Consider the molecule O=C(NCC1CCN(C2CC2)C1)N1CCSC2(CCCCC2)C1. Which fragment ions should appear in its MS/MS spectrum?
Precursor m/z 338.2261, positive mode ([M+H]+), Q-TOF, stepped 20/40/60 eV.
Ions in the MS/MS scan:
strong (>30%): 167.119 [C9H15N2O+] 338.226 [C18H32N3OS+]
medium (5-30%): 95.086 [C7H11+] 122.097 [C8H12N+] 125.072 [C6H9N2O+]
weak (<5%): 82.065 [C5H8N+] 104.017 [C3H6NOS+] 124.113 [C8H14N+] 172.116 [C9H18NS+]
